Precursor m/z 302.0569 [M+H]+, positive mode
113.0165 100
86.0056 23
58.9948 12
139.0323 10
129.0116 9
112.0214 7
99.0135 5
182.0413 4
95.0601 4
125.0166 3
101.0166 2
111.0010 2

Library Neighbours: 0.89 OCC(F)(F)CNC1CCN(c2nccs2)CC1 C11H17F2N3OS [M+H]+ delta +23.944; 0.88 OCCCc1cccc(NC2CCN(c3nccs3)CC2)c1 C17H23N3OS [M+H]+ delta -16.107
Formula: C12H10F3N3OS
Fragments: 182.0413 C9H6F2NO+, 139.0323 C6H7N2S+, 113.0165 C4H5N2S+, 112.0214 C5H6NS+, 86.0056 C3H4NS+
Smiles: FC(F)(F)c1cc(OC2CN(c3nccs3)C2)ccn1
Instrument: Orbitrap ID-X
Collision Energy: NCE 60
